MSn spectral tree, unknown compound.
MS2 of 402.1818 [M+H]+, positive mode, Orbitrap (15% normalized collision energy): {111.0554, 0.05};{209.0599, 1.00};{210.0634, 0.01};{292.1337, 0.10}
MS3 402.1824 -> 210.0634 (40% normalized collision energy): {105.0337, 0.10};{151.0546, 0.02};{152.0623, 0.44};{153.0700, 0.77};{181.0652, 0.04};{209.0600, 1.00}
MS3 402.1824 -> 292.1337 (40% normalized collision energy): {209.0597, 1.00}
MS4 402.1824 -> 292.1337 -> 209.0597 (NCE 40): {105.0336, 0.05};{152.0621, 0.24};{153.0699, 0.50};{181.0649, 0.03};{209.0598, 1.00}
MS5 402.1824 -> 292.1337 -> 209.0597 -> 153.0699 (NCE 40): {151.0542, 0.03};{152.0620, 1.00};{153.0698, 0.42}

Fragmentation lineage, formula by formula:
C24H24N3O3+ -(C5H6N2O)-> C19H18NO2+ -(C5H9N)-> C14H9O2+ -(C2O2)-> C12H9+
Which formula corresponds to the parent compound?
C24H23N3O3
Any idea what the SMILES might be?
Cc1nccc(OC2CCN(C(=O)c3ccccc3C(=O)c3ccccc3)CC2)n1
